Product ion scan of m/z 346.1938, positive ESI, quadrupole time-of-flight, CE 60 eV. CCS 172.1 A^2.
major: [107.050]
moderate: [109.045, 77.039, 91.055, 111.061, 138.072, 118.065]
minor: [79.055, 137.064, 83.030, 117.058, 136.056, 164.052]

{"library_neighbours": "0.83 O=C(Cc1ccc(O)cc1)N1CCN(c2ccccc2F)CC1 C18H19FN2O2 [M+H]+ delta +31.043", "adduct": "[M+H]+", "candidate_formulas": "C14H27F4N3S (+1.0 ppm), C11H26ClF2N7O (+2.8 ppm), C19H24FN3O2 (+3.7 ppm), C22H23N3O (+7.0 ppm); 37 CHNOPSFCl formulas within 10 ppm", "formula": "C19H24FN3O2", "precursor_ion": "C19H25FN3O2+", "groups": "phenol, tertiary amine, urea, benzene ring, aryl fluoride", "smiles": "CN(C)Cc1ccc(CNC(=O)N(C)Cc2ccc(O)cc2)cc1F"}
